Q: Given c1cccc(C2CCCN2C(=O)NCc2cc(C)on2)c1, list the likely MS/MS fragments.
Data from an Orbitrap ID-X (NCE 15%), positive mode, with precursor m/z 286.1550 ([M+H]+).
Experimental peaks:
# SHORT (below 5%)
148.1118 [C10H14N+], 192.1017
# MEDIUM (5-30%)
286.1549 [C16H20N3O2+], 131.0854 [C10H11+], 105.0334
# TALL (above 30% of base peak)
113.0708 [C5H9N2O+], 174.0912 [C11H12NO+]
